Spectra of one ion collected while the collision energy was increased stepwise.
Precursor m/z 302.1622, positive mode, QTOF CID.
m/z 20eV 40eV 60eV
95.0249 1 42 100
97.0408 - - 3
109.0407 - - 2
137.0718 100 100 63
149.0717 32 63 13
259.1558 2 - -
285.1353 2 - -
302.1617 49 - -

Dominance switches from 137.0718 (C7H9N2O+) to 95.0249 (C4H3N2O+) across the collision energy range.
{"adduct": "[M+H]+", "formula": "C15H19N5O2", "smiles": "O=C(NCc1cc2n(n1)CCCO2)c1cnn(C2CCC2)c1", "name": "1-cyclobutyl-N-({5H,6H,7H-pyrazolo[3,2-b][1,3]oxazin-2-yl}methyl)-1H-pyrazole-4-carboxamide"}
